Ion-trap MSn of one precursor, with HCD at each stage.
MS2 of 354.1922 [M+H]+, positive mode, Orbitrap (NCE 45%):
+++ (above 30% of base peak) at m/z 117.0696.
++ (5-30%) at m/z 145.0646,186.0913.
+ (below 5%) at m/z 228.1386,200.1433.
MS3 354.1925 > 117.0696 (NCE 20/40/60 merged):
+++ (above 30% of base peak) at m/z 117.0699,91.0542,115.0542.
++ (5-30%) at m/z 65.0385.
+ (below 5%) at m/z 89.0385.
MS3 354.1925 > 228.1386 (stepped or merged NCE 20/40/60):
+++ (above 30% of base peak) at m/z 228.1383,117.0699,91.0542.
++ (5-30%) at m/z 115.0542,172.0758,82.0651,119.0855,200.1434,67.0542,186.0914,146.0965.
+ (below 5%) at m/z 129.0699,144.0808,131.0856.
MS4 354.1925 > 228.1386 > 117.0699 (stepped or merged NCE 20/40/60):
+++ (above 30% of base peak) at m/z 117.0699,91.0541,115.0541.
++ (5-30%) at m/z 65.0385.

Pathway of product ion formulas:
C19H24N5O2+ -(C10H15N5O2)-> C9H9+
C19H24N5O2+ -(C4H6N4O)-> C15H18NO+ -(C6H9NO)-> C9H9+
Question: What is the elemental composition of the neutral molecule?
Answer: C19H23N5O2
Question: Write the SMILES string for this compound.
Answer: NC(=O)c1ncn(C2CCN(C(=O)C3(c4ccccc4)CC3)CC2)c1N
Question: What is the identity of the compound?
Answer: 5-amino-1-[1-(1-phenylcyclopropanecarbonyl)piperidin-4-yl]-1H-imidazole-4-carboxamide
